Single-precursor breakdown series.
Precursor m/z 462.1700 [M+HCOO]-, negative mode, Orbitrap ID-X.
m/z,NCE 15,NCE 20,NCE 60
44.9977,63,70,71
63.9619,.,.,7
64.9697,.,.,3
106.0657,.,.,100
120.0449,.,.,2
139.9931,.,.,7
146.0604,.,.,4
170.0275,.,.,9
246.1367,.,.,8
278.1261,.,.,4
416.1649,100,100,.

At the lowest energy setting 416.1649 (C21H26N3O4S-) is the base peak; at the highest, 106.0657 (C7H8N-) is.
Question: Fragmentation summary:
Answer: 416.1649 C21H26N3O4S-; 106.0657 C7H8N-
Question: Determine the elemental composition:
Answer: C21H27N3O4S
Question: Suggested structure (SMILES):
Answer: CC1CN(CCNC(=O)c2cccc(S(=O)(=O)N(C)c3ccccc3)c2)CCO1
